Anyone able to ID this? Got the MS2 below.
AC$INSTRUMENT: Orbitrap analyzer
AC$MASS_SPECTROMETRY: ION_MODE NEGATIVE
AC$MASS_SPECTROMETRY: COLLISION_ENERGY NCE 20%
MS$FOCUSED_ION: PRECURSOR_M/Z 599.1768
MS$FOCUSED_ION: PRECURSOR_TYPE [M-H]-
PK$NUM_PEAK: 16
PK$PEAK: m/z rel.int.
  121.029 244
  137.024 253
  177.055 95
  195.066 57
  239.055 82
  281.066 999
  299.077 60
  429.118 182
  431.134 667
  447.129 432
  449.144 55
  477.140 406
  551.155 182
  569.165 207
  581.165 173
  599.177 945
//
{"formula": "C30H32O13", "rdbe": "15", "np_class": "Terpenoids > Monoterpenoids", "groups": "ester, phenol, alcohol, glycoside, benzene ring", "smiles": "CC12CC3(O)OC(O1)C1(COC(=O)c4ccccc4)C3CC21OC1OC(COC(=O)c2ccc(O)cc2)C(O)C(O)C1O", "name": "mudanpioside C", "main_genus": "Paeonia"}
